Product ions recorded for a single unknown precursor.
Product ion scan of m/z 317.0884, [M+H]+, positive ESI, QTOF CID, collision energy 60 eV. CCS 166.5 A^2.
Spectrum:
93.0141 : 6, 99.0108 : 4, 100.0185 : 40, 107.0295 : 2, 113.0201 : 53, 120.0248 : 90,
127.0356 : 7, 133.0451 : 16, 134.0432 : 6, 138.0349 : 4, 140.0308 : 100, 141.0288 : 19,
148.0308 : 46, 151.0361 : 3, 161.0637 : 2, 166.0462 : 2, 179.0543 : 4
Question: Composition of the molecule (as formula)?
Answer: C12H14F2N4O2S
Question: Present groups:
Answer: sulfonamide, benzene ring, aryl fluoride
Question: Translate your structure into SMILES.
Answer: CN(C)S(=O)(=O)CCc1cn(-c2c(F)cccc2F)nn1
